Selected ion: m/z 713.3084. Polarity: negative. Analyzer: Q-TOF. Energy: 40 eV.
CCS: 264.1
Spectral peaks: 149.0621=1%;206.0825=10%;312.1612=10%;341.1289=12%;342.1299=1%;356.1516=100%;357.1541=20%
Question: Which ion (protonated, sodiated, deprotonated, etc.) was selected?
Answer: [2M-H]-
Question: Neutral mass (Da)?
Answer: 357.1576
Question: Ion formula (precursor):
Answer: C40H45N2O10-
Question: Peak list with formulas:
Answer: 356.1516 C20H22NO5-, 312.1612 C19H22NO3-, 206.0825 C11H12NO3-
Question: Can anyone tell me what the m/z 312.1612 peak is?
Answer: C19H22NO3-
Question: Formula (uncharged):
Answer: C20H23NO5
Question: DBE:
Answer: 10
Question: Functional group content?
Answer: carboxylic acid; amide; methoxy; benzene ring
Question: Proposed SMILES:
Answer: COc1ccc(OC)c(C(C)NC(=O)CCc2ccc(C(=O)O)cc2)c1
Question: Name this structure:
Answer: 4-(2-{[1-(2,5-dimethoxyphenyl)ethyl]carbamoyl}ethyl)benzoic acid
